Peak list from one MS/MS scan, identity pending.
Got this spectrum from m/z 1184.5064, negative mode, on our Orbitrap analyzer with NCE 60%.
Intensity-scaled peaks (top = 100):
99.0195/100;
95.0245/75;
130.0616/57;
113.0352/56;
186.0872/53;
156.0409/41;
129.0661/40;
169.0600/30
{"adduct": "[M+HCOO]-", "formula": "C58H73N7O17", "groups": "amide, lactam, phenol, alcohol, benzene ring, pyrrolidine", "smiles": "CCCCCOc1ccc(-c2ccc(-c3ccc(C(=O)NC4CC(O)C(O)NC(=O)C5C(O)C(C)CN5C(=O)C(C(C)O)NC(=O)C(C(O)C(O)c5ccc(O)cc5)NC(=O)C5CC(O)CN5C(=O)C(C(C)O)NC4=O)cc3)cc2)cc1", "name": "Anidulafungin"}
